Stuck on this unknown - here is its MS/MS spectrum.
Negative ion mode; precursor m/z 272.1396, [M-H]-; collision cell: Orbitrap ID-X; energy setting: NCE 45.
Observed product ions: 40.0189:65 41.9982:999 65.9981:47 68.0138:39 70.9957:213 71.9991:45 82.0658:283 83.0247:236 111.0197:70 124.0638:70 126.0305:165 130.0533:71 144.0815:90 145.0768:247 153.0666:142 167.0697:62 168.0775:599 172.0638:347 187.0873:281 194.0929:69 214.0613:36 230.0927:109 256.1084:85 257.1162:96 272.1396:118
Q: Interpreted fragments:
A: 168.0775 C7H10N3O2-, 153.0666 C7H9N2O2-, 126.0305 C4H4N3O2-, 83.0247 C3H3N2O-, 41.9982 CNO-
Q: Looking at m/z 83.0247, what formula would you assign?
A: C3H3N2O-
Q: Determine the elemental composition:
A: C15H19N3O2
Q: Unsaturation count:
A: 8
Q: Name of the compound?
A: Mavacamten
Q: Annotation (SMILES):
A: CC(Nc1cc(=O)n(C(C)C)c(=O)[nH]1)c1ccccc1
